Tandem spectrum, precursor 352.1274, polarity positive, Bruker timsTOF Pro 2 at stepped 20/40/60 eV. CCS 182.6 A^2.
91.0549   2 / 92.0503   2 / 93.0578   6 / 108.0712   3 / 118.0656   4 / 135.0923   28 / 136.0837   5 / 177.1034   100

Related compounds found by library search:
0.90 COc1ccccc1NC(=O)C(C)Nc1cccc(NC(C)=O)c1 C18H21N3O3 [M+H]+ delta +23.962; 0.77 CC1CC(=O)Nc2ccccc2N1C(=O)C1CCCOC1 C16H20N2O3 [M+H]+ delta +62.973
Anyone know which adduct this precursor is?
[M+H]+
Give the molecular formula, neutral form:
C17H16F3N3O2
Formula, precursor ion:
C17H17F3N3O2+
Functional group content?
amide; aniline nitrogen; benzene ring; aryl fluoride
2D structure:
CC(=O)Nc1cccc(NC(C)C(=O)Nc2ccc(F)c(F)c2F)c1
